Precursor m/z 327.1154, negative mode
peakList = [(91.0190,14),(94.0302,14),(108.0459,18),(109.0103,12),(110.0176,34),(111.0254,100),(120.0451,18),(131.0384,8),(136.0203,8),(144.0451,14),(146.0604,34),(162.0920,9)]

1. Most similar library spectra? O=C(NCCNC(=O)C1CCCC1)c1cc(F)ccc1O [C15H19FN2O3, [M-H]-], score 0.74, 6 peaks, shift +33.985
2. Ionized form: [M-H]-
3. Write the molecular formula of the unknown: C18H17FN2O3
4. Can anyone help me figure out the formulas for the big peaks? 146.0604 C9H8NO-; 144.0451 C9H6NO-; 120.0451 C7H6NO-; 111.0254 C6H4FO-; 110.0176 C6H3FO-; 108.0459 C6H6NO-; 94.0302 C5H4NO-; 91.0190 C6H3O-
5. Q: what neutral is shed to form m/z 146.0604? C9H8FNO2
6. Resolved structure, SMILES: O=C(c1ccc(F)cc1O)N1CC2CC(C1)c1cccc(=O)n1C2
7. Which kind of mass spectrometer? Bruker timsTOF Pro 2
8. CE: 60 eV
9. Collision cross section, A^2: 174.2
